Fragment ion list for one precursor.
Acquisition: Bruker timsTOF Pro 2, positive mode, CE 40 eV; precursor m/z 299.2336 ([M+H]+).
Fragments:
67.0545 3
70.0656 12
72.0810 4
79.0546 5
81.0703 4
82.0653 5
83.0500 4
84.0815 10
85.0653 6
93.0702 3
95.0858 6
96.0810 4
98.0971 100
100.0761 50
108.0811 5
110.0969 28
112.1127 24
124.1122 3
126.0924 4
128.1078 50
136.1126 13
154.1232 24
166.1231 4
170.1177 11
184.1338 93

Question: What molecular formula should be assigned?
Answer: C16H30N2O3
Question: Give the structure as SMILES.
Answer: CN1C2(CCC2)COCC1(CO)CNC1COC(C)(C)C1
Question: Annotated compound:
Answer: (6-{[(5,5-dimethyloxolan-3-yl)amino]methyl}-5-methyl-8-oxa-5-azaspiro[3.5]nonan-6-yl)methanol
